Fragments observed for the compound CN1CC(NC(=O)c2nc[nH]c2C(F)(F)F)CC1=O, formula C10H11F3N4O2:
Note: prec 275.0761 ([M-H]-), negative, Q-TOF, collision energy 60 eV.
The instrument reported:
High (> 30 %)	138.0106 [C5HFN3O-]
Mid (5–30 %)	87.9996 90.0088 [C4N3-] 110.9993
Low (≤ 5 %)	92.0245 [C4H2N3-] 95.0042 [C4FN2-] 115.0103 [C4HF2N2-] 116.0250 [C6H2N3-] 118.0035 135.0177 [C4H2F3N2-] 143.0360 [C7H3N4-] 171.0308 [C8H3N4O-]
Collision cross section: 159.0
